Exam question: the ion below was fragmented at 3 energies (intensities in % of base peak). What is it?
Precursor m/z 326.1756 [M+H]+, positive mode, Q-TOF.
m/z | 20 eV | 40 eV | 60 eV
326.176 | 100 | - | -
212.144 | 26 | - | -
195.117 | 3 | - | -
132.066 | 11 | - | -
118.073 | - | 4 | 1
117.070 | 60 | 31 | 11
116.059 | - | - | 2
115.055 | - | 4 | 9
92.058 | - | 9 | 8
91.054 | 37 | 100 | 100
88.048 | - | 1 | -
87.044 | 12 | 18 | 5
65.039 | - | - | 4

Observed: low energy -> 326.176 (C20H24NO3+) base peak; high energy -> 91.054 (C7H7+) base peak.
Main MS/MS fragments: 212.144 C15H18N+; 132.066 C5H10NO3+; 117.070 C9H9+; 91.054 C7H7+; 87.044 C4H7O2+. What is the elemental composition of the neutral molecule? C20H23NO3. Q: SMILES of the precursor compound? O=C(NCC(Cc1ccccc1)c1ccccc1)C1COCCO1.
